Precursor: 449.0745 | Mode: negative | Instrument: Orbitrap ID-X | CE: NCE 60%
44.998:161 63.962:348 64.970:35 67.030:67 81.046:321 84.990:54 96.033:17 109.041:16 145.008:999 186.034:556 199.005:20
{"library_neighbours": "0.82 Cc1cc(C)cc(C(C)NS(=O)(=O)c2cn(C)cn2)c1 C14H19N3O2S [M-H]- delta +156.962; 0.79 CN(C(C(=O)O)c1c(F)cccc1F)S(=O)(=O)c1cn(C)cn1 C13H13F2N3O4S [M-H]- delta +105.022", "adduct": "[M+HCOO]-", "formula": "C15H15F3N4O4S", "smiles": "Cn1cnc(S(=O)(=O)NC2CCN(c3cccc(OC(F)(F)F)c3)C2=O)c1", "name": "1-methyl-N-{2-oxo-1-[3-(trifluoromethoxy)phenyl]pyrrolidin-3-yl}-1H-imidazole-4-sulfonamide"}
